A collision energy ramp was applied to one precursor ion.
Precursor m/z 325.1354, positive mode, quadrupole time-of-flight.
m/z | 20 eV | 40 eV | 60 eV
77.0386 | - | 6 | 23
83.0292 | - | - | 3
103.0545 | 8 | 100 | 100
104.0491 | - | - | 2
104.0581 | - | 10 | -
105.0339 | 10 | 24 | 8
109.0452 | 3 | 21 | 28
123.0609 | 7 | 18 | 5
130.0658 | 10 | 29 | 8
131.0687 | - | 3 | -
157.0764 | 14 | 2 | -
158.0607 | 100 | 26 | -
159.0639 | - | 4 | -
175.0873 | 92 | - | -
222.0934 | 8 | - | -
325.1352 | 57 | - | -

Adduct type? [M+H]+
What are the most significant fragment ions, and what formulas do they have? 157.0764 C10H9N2+, 123.0609 C8H8F+, 109.0452 C7H6F+, 103.0545 C8H7+, 77.0386 C6H5+
State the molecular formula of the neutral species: C19H17FN2O2
In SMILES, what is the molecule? O=C(CCc1ccc(F)cc1)NCc1coc(-c2ccccc2)n1
